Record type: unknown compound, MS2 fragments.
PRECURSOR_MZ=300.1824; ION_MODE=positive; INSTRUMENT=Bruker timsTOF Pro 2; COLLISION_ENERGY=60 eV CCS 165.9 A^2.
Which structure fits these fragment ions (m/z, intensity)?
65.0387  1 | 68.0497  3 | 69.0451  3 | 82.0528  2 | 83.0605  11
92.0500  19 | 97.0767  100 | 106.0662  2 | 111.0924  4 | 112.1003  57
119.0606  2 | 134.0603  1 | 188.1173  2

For [M+H]+ the neutral molecule weighs 300.1824 - 1.0073 = 299.1751.
Entry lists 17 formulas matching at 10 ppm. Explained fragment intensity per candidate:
C16H21N5O +1.7 ppm, 100%
C13H22FN5O2 -2.1 ppm, 100%
C14H26N3O2P -3.8 ppm, 99%
C13H25N5OS -9.6 ppm, 99%
Coverage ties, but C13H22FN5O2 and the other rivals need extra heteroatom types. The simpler C16H21N5O is right (+1.7 ppm; RDBE 9).
My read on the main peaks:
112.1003 C6H12N2+, loss of C10H10N3O
111.0924 C6H11N2+, loss of C10H11N3O
97.0767 C5H9N2+, loss of C11H13N3O
92.0500 C6H6N+, loss of C10H16N4O
83.0605 C4H7N2+, loss of C12H15N3O
For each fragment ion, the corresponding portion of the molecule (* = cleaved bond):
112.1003 *C1CN(*)CCN1CC
111.0924 *C1CN(*)CCN1CC
97.0767 *CC(*)c1ncc[nH]1
92.0500 *c1ncccc1C
The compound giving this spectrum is 1-ethyl-2-(1H-imidazol-2-yl)-4-(3-methylpyridine-2-carbonyl)piperazine, C16H21N5O, SMILES CCN1CCN(C(=O)c2ncccc2C)CC1c1ncc[nH]1.
